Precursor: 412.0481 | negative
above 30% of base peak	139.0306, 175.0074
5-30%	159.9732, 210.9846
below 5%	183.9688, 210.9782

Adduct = [M-H]-
Neutral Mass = 413.0559
Candidate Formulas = C16H9ClFN9O2 (+0.5 ppm), C18H13Cl2N7O (-1.2 ppm), C14H20ClNO9S (+1.6 ppm), C14H21Cl2N3O5S (-6.1 ppm); 233 CHNOPSFCl formulas within 10 ppm
Formula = C18H13Cl2N7O
Smiles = c1cccc(C(NC(=O)c2ccn(-c3ccc(Cl)cc3Cl)n2)c2nn[nH]n2)c1
Instrument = Bruker timsTOF Pro 2
Collision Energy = 60 eV
Ccs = 206.6
